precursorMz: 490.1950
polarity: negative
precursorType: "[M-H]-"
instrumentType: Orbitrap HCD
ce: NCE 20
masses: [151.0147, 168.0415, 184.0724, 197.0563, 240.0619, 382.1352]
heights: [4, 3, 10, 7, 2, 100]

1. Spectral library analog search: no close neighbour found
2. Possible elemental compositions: C22H32ClF6NO2 (-0.6 ppm), C22H29N5O8 (+1.4 ppm), C14H34ClN9O6S (-3.8 ppm), C20H32ClF2N7OS (-4.7 ppm), C14H31ClF5N7O4 (-4.8 ppm); 126 CHNOPSFCl formulas within 5 ppm
3. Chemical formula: C22H29N5O8
4. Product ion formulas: 382.1352 C15H20N5O7-, 197.0563 C8H9N2O4-, 184.0724 C7H10N3O3-, 151.0147 C6H3N2O3-
5. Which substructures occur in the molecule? ester; amide; carbamate; benzene ring
6. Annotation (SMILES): CCOC(=O)C=CC(=O)N(CC(N)=O)NC(=O)C(C)NC(=O)C(C)NC(=O)OCc1ccccc1
